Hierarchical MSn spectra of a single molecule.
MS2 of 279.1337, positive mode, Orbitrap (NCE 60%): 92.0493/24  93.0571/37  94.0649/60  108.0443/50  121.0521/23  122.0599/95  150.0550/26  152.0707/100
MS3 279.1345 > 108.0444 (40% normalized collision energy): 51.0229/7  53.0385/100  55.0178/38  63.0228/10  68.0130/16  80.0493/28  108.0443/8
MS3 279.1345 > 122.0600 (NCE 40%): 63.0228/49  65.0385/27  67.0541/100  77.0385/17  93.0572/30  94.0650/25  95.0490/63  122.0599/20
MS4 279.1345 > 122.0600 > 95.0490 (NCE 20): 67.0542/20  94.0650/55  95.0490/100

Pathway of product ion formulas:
C14H19N2O4+ -(C8H13NO3)-> C6H6NO+
C14H19N2O4+ -(C7H11NO3)-> C7H8NO+ -(CHN)-> C6H7O+
Question: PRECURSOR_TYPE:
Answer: [M+H]+
Question: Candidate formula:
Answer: C14H18N2O4
Question: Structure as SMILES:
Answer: COCc1cncc(C(=O)N2CCCC(C(=O)O)C2)c1
